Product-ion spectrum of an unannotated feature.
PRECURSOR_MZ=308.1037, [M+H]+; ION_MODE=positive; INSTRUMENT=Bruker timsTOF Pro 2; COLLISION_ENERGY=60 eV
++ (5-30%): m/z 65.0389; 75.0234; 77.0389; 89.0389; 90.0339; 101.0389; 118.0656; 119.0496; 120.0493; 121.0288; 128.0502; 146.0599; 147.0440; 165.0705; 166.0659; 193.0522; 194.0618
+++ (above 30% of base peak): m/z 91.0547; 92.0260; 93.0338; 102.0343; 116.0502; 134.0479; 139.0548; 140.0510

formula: C17H13N3O3
groups: nitrile; benzene ring
smiles: N#Cc1ccc(OCCOc2cccc(-c3nnco3)c2)cc1
